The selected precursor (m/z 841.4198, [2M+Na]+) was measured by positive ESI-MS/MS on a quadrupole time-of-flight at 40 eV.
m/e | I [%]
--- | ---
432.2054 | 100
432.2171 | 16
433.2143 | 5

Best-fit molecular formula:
C19H31N5O3S
Unsaturation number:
7
